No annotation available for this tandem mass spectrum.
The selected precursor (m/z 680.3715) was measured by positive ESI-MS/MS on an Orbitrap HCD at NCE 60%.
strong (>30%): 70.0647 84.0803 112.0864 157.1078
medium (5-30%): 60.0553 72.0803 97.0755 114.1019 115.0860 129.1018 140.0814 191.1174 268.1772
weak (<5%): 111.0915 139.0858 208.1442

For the [M+H]+ case the neutral comes to 680.3715 - 1.0073 = 679.3642 Da.
Taking C30H49N9O9 from the 255 candidates at 5 ppm (-1.6 ppm error, RDBE 11).
Given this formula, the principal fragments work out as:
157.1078 C6H13N4O+, loss of C24H37N5O8
140.0814 C6H10N3O+, loss of C24H40N6O8
129.1018 C6H13N2O+, loss of C24H37N7O8
112.0864 C5H10N3+, loss of C25H40N6O9
97.0755 C5H9N2+, loss of C25H41N7O9
84.0803 C5H10N+, loss of C25H40N8O9
70.0647 C4H8N+, loss of C26H42N8O9
Structural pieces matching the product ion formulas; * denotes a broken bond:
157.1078 *C(=O)C(N)CCCN=C(N)N
97.0755 *NC(*)CCCCN
84.0803 *C(*)CCCCN
70.0647 *CCCCN
What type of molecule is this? Carboxylic acids and derivatives / Amino acids, peptides, and analogues
What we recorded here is Thymopentin, with formula C30H49N9O9 and SMILES CC(C)C(NC(=O)C(CC(=O)O)NC(=O)C(CCCCN)NC(=O)C(N)CCCN=C(N)N)C(=O)NC(Cc1ccc(O)cc1)C(=O)O.
Because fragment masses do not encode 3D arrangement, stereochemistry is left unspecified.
